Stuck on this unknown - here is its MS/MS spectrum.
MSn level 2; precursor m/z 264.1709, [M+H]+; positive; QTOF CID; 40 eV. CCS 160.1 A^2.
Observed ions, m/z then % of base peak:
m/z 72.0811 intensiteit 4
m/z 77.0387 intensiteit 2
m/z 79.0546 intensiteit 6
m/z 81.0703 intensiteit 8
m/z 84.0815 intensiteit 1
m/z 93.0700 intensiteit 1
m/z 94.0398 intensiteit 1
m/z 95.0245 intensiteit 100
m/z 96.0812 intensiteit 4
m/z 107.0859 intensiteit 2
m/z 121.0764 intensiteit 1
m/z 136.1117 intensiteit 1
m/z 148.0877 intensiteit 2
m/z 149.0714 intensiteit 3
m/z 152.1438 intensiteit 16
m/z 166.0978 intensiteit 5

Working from [M+H]+: M = 264.1709 - 1.0073 = 263.1636 Da.
7 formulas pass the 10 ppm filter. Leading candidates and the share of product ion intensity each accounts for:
C14H21N3O2 +0.9 ppm, 100%
C11H22FN3O3 -3.4 ppm, 23%
C9H22ClN7 +4.2 ppm, 80%
C12H26NO3P -5.3 ppm, 93%
C13H26ClNO2 -6.0 ppm, 75%
Since C14H21N3O2 explains more fragment intensity than any rival, it was chosen (+0.9 ppm, RDBE 6).
Main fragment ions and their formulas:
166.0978 C8H12N3O+, loss of C6H10O
152.1438 C10H18N+, loss of C4H4N2O2
96.0812 C6H10N+, loss of C8H12N2O2
95.0245 C4H3N2O+, loss of C10H19NO
81.0703 C6H9+, loss of C8H13N3O2
79.0546 C6H7+, loss of C8H15N3O2
72.0811 C4H10N+, loss of C10H12N2O2
Assigned: 7,7-dimethyl-9-(1H-pyrazole-3-carbonyl)-6-oxa-9-azaspiro[4.5]decane / C14H21N3O2 / CC1(C)CN(C(=O)c2cc[nH]n2)CC2(CCCC2)O1
